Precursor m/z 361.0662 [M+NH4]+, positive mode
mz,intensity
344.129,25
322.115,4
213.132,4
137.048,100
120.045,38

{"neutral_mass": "343.0326", "formula": "C14H11F2NO5S", "fragments": "137.048 C7H7NO2+; 120.045 C7H6NO+", "rdbe": "9", "groups": "carboxylic acid; aniline nitrogen; sulfonamide; benzene ring", "smiles": "O=C(O)c1cccc(NS(=O)(=O)c2ccccc2OC(F)F)c1", "name": "3-[2-(difluoromethoxy)benzenesulfonamido]benzoic acid", "instrument": "Bruker timsTOF Pro 2", "collision_energy": "20/40 eV combined", "ccs": "170.5"}
